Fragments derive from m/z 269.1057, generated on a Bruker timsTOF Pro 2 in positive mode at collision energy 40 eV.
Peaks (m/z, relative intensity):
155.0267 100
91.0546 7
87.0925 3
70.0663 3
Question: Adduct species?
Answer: [M+H]+
Question: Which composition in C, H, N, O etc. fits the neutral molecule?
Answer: C13H17ClN2O2
Question: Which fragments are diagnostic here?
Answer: 91.0546 = benzyl/tropylium; 70.0663 = pyrrolinium (proline/pyrrolidine immonium)
Question: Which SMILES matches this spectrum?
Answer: COc1ccc(CC(=O)N2CCC(N)C2)c(Cl)c1
